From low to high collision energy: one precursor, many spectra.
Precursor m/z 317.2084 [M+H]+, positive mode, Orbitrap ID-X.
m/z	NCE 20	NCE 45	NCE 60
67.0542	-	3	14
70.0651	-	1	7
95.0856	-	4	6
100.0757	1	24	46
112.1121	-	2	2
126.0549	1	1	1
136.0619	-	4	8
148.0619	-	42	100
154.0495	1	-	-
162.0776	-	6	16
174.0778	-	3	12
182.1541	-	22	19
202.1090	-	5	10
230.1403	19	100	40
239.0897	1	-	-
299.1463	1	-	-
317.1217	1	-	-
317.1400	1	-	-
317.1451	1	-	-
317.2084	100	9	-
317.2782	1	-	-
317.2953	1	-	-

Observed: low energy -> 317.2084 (C16H25N6O+) base peak; high energy -> 148.0619 (C6H6N5+) base peak.
1. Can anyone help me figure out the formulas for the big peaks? 230.1403 C12H16N5+; 182.1541 C11H20NO+; 174.0778 C8H8N5+; 162.0776 C7H8N5+; 148.0619 C6H6N5+; 100.0757 C5H10NO+; 67.0542 C5H7+
2. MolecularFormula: C16H24N6O
3. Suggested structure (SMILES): c1nc(N2CCC(CCN3CCOCC3)CC2)c2cn[nH]c2n1
